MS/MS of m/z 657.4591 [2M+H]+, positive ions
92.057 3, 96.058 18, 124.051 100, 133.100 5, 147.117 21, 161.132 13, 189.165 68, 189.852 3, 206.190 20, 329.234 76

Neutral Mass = 328.2263
Formula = C19H28N4O
Smiles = CC(C)(C)c1ccc(C(C)(C)CNC(=O)CCc2nnc[nH]2)cc1
Name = N-[2-(4-tert-butylphenyl)-2-methylpropyl]-3-(4H-1,2,4-triazol-3-yl)propanamide
Instrument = Bruker timsTOF Pro 2
Collision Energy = 60 eV
Ccs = 277.4
